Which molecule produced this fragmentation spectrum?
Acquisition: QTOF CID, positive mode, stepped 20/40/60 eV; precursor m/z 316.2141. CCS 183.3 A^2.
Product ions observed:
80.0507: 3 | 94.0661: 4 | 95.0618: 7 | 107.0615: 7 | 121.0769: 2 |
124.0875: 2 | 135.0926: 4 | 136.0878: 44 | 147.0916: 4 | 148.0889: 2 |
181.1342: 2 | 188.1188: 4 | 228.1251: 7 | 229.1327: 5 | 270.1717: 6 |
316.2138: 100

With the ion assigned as [M+H]+, the free molecule has mass 316.2141 - 1.0073 = 315.2068.
Q: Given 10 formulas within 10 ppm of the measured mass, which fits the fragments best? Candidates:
C14H26FN5O2 -0.7 ppm, 81%
C15H30N3O2P -2.3 ppm, 88%
C17H25N5O +2.9 ppm, 100%
C14H29N5OS -7.8 ppm, 73%
Selected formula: C17H25N5O (error +2.9 ppm, RDBE 8).
MS2 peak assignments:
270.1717 C15H20N5+, loss of ethanol (C2H6O)
228.1251 C12H14N5+, loss of C5H12O
188.1188 C11H14N3+, loss of C6H12N2O
147.0916 C9H11N2+, loss of C8H15N3O
136.0878 C7H10N3+, loss of C10H16N2O
135.0926 C8H11N2+, loss of C9H15N3O
107.0615 C6H7N2+, loss of C11H19N3O
95.0618 C5H7N2+, loss of C12H19N3O
94.0661 C6H8N+, loss of C11H18N4O
Structural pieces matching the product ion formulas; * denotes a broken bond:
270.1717 *CC1CN(c2ncc(C)c(C)n2)CC1c1cnn(C)c1
228.1251 *C(CN(*)c1ncc(C)c(C)n1)c1cnn(C)c1
188.1188 *CC1CN(c2ncc(C)c(C)n2)CC1*
107.0615 *c1ncc(C)c(C)n1
The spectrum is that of 2-[(3S,4R)-3-(ethoxymethyl)-4-(1-methyl-1H-pyrazol-4-yl)pyrrolidin-1-yl]-4,5-dimethylpyrimidine, C17H25N5O, SMILES n1cc(C2CN(c3ncc(C)c(C)n3)CC2COCC)cn1C.
